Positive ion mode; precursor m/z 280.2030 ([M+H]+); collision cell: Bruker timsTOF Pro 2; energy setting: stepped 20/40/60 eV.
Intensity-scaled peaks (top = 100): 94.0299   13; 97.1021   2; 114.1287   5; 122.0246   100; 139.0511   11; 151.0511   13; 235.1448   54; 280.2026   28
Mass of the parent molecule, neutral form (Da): 279.1947. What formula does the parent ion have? C15H26N3O2+. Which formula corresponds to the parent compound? C15H25N3O2. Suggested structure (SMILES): CCC(CC)C(CNC(=O)c1ccc(O)nc1)N(C)C.
